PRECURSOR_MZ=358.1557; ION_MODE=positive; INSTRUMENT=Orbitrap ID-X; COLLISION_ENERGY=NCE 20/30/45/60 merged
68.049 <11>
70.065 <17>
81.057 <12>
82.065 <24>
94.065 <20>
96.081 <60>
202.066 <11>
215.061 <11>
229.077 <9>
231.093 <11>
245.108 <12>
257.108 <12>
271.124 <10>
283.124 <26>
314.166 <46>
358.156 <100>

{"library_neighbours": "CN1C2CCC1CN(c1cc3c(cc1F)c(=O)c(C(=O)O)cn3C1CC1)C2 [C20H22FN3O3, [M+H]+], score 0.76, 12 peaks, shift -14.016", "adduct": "[M+H]+", "neutral_mass": "357.1489", "formula": "C19H20FN3O3", "class": "Quinolines and derivatives / Quinoline carboxylic acids", "name": "Danofloxacin", "smiles": "CN1CC2CC1CN2c1cc2c(cc1F)c(=O)c(C(=O)O)cn2C1CC1"}
